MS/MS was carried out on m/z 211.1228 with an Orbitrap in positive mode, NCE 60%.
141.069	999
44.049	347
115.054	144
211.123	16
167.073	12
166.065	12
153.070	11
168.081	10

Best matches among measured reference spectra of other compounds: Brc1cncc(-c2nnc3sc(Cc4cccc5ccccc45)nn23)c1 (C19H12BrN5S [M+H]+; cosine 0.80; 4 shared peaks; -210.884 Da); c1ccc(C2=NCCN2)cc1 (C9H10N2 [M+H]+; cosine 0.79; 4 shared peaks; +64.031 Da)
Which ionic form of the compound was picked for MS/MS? [M+H]+
Candidate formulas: C14H14N2 (-0.8 ppm), C6H18N4O2S (+2.3 ppm)
Molecular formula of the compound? C14H14N2
Which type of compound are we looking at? Benzenoids > Naphthalenes
Structure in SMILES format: c1ccc2c(CC3=NCCN3)cccc2c1
Chemical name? naphazoline
